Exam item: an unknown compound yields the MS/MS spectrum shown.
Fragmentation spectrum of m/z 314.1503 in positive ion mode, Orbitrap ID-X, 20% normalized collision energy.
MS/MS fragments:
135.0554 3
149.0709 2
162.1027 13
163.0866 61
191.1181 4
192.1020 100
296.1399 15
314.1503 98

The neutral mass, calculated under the [M+H]+ assumption, is 314.1503 - 1.0073 = 313.1430 Da.
My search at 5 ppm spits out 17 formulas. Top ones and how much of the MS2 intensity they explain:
C8H21FN7O3P +0.9 ppm, 97%
C17H19N3O3 +1.2 ppm, 100%
C14H20FN3O4 -2.4 ppm, 100%
C12H20ClN7O +4.0 ppm, 93%
Tie-break: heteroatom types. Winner C17H19N3O3 (+1.2 ppm, RDBE 10); runner-up C14H20FN3O4 needs more element kinds.
The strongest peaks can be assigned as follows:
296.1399 C17H18N3O2+, loss of water (H2O)
192.1020 C11H14NO2+, loss of C6H6N2O
191.1181 C11H15N2O+, loss of C6H5NO2
163.0866 C9H11N2O+, loss of C8H9NO2
162.1027 C9H12N3+, loss of C8H8O3
135.0554 C7H7N2O+, loss of C10H13NO2
Substructure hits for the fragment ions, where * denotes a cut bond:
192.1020 *CCCNC(=O)COc1ccccc1
163.0866 *CCCNC(=O)c1ccccn1
135.0554 *CNC(=O)c1ccccn1
These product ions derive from c1ccc(OCC(=O)NCCCNC(=O)c2ccccn2)cc1, molecular formula C17H19N3O3.
